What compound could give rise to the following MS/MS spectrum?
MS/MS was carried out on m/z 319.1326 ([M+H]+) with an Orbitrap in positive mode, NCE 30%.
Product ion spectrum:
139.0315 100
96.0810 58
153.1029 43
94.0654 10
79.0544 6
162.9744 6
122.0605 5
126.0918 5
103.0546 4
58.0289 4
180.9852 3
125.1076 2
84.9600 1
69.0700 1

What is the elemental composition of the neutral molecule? C16H19ClN4O. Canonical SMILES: CC(c1ccc(Cl)cc1)N(C)C(=O)C1CCc2n[nH]nc2C1.
